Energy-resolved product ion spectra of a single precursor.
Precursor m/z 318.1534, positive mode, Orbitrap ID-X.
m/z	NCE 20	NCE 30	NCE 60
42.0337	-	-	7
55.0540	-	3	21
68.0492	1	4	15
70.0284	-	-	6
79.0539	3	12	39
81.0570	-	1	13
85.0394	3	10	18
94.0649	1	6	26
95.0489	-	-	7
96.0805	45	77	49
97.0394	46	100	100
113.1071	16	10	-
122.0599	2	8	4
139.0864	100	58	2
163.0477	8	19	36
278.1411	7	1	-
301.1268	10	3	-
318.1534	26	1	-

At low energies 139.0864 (C7H11N2O+) dominates the spectrum; 97.0394 (C4H5N2O+) does so at high energies.
Question: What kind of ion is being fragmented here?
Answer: [M+H]+
Question: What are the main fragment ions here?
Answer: 163.0477 C6H6F3N2+; 139.0864 C7H11N2O+; 113.1071 C6H13N2+; 97.0394 C4H5N2O+; 96.0805 C6H10N+; 94.0649 C6H8N+; 85.0394 C3H5N2O+; 79.0539 C6H7+
Question: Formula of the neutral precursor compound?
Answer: C13H18F3N5O
Question: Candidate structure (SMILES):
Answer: Cn1nc(C(F)(F)F)cc1CNC(=O)N1CC2CCC2(N)C1
